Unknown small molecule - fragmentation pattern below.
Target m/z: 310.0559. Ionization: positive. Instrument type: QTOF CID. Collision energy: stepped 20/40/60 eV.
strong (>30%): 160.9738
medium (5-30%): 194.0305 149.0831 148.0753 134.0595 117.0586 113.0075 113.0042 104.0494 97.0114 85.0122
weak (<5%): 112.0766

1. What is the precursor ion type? [M+H-CH3OH]+
2. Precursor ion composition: C14H16NO3S2+
3. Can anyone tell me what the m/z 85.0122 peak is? C4H5S+
4. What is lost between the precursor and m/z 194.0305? C8H4O
5. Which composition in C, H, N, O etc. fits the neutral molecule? C15H19NO4S2
6. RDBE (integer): 7
7. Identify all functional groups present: methoxy, sulfonamide, benzene ring, thiophene
8. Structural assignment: c1csc(S(=O)(=O)NC(COC)c2cccc(OC)c2)c1C
